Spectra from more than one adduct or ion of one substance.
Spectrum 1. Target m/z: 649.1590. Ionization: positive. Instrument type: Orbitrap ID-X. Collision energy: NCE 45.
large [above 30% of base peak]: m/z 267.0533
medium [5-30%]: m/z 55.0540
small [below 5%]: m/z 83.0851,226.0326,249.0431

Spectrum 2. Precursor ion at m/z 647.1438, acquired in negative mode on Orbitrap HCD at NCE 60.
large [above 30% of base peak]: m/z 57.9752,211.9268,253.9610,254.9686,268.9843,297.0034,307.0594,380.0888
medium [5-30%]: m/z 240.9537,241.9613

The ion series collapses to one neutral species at 648.1517 from 649.1590 as [M+H]+, 648.1511 from 647.1438 as [M-H]-.
Q: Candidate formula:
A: C29H34Cl2N6O3S2
Q: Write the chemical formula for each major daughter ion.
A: from the [M+H]+ precursor, 267.0533 C12H12ClN2O3+, 55.0540 C4H7+
Q: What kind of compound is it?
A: Diazinanes / Piperazines
Q: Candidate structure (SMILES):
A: O=C(Nc1nc(-c2cc(Cl)cs2)c(N2CCN(C3CCCCC3)CC2)s1)c1cnc(N2CCC(C(=O)O)CC2)c(Cl)c1
Q: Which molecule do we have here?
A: Avatrombopag
